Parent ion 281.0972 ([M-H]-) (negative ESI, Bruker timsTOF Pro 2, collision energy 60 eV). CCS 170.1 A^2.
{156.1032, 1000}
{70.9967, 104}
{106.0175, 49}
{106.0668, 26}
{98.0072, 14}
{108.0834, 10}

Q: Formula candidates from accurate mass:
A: C21H14O (0.0 ppm), C13H18N2O3S (+2.4 ppm), C11H20FO5P (+4.4 ppm), C10H16F2N2O5 (+6.2 ppm); 30 CHNOPSFCl formulas within 10 ppm
Q: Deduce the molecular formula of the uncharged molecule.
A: C13H18N2O3S
Q: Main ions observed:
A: 156.1032 C8H14NO2-
Q: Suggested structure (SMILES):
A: O=C(O)C(NC(=O)Cc1cscn1)C1CCCCC1
